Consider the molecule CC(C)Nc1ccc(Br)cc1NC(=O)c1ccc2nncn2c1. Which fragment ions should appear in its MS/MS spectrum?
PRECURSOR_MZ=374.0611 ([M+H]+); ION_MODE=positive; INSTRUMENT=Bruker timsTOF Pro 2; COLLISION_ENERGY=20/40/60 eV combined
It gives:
mass = 374.0615,332.0146,314.0046,235.0856,148.0513,146.0358,120.0561,119.0485,119.0248,118.0405,91.0302
abundance = 0.45,0.36,0.16,0.05,0.02,1.00,0.02,0.04,0.21,0.03,0.05
CCS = 185.9
